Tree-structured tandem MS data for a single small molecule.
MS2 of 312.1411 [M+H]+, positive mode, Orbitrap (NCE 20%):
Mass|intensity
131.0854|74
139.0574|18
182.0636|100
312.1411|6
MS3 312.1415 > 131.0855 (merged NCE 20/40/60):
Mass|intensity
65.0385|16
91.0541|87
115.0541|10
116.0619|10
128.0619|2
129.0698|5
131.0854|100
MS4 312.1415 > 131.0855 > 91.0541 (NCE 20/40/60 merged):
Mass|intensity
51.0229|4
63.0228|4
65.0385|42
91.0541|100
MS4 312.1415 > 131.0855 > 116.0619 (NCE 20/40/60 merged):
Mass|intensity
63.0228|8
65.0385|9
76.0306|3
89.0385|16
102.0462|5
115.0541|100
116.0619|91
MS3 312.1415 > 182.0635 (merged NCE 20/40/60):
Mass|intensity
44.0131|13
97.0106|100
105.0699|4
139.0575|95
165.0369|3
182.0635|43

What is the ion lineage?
C19H22NOS+ -(C9H11NOS)-> C10H11+ -(C3H4)-> C7H7+
C19H22NOS+ -(C9H11NOS)-> C10H11+ -(CH3)-> C9H8+
C19H22NOS+ -(C10H10)-> C9H12NOS+
Deduce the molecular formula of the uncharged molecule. C19H21NOS. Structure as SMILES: c1ccc2c(c1)CCCC2NC(=O)c1csc2c1CCCC2.
